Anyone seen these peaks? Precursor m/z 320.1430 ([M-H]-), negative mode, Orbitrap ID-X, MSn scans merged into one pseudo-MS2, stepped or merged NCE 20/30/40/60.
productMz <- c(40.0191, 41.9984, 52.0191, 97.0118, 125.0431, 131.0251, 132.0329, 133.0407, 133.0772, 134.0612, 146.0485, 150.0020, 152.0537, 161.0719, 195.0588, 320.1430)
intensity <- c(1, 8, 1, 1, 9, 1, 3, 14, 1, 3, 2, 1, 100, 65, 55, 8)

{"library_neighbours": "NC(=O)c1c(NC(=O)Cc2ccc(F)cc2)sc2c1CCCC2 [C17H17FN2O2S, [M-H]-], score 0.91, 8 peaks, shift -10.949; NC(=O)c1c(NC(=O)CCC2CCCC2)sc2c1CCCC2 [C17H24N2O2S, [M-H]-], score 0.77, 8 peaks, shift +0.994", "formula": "C16H23N3O2S", "smiles": "NC(=O)c1c(NC(=O)NC2CCCCC2)sc2c1CCCC2", "name": "2-{[(cyclohexylamino)carbonyl]amino}-4,5,6,7-tetrahydro-1-benzothiophene-3-carboxamide"}
